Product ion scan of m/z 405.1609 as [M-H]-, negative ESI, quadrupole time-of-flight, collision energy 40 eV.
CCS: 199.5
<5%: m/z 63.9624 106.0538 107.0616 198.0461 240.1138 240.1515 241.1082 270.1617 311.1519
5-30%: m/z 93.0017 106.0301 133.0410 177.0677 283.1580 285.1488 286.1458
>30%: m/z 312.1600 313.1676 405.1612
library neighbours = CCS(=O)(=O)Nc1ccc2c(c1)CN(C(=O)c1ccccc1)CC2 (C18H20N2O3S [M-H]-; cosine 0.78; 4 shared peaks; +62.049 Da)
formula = C19H26N4O4S
fragments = 313.1676 C17H21N4O2-; 133.0410 C7H5N2O-; 93.0017 C2H5O2S-
rdbe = 9
smiles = CCS(=O)(=O)Nc1ccc(NC(=O)C2CCOC2c2ccnn2C(C)C)cc1
